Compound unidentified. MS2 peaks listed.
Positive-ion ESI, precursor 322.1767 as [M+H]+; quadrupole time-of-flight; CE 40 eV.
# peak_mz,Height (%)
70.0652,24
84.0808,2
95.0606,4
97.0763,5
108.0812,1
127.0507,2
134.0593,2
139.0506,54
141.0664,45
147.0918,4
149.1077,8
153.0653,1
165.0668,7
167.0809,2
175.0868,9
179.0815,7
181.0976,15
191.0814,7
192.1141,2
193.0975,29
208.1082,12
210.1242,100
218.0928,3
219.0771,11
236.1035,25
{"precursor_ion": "C16H24N3O4+", "fragments": "236.1035 C11H14N3O3+, 210.1242 C10H16N3O2+, 208.1082 C10H14N3O2+, 193.0975 C10H13N2O2+, 181.0976 C9H13N2O2+, 141.0664 C6H9N2O2+, 139.0506 C6H7N2O2+, 70.0652 C4H8N+", "formula": "C16H23N3O4", "groups": "carboxylic acid, carbamate, piperidine, pyrazole", "smiles": "n1c(C2CCCN(C(=O)OC3CCCC3)C2)cc(C(=O)O)n1C"}
